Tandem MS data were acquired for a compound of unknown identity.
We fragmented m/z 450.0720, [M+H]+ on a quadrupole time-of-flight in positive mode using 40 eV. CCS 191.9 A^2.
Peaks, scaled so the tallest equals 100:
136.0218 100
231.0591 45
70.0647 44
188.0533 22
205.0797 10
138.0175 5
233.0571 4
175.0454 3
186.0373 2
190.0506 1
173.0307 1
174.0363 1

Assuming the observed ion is [M+H]+, M is 450.0720 - 1.0073 = 449.0647 Da.
Of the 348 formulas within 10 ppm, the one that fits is C20H20ClN3O3S2 (+2.8 ppm, RDBE 12).
Here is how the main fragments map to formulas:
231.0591 C12H11N2OS+, loss of C8H10ClNO2S
205.0797 C11H13N2S+, loss of C9H8ClNO3S
188.0533 C11H10NS+, loss of C9H11ClN2O3S
175.0454 C10H9NS+, loss of C10H12ClN2O3S
136.0218 C7H6NS+, loss of C13H15ClN2O3S
70.0647 C4H8N+, loss of C16H13ClN2O3S2; pyrrolinium (proline/pyrrolidine immonium)
Q: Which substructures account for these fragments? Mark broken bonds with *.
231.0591 *C(=O)N1CCCC1c1nc2ccccc2s1
205.0797 *N1CCCC1c1nc2ccccc2s1
188.0533 *CCCC(*)c1nc2ccccc2s1
175.0454 *CCC(*)c1nc2ccccc2s1
Record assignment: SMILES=CS(=O)(=O)c1ccc(CNC(=O)N2CCCC2c2nc3ccccc3s2)cc1Cl; formula=C20H20ClN3O3S2
